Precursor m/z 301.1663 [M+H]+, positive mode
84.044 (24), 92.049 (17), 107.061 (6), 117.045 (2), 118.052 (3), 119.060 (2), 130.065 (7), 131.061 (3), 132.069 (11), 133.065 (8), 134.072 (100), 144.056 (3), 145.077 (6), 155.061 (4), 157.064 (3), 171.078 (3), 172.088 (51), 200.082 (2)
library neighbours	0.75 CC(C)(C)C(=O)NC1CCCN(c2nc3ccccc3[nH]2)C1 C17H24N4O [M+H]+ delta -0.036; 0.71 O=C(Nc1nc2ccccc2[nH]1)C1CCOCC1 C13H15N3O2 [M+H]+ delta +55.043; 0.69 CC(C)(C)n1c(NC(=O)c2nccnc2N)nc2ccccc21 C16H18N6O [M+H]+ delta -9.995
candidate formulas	C16H20N4O2 (+1.3 ppm), C13H21FN4O3 (-2.5 ppm), C16H28OS2 (+2.9 ppm), C13H24ClF3N2 (+3.4 ppm), C10H25ClN4O4 (+8.6 ppm); 26 CHNOPSFCl formulas within 10 ppm
formula	C16H20N4O2
fragments	172.088 C10H10N3+, 155.061 C10H7N2+, 134.072 C7H8N3+, 84.044 C4H6NO+
smiles	CC(C)(C)n1c(NC(=O)C2CCC(=O)N2)nc2ccccc21
instrument	Bruker timsTOF Pro 2
collision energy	60 eV
ccs	170.5
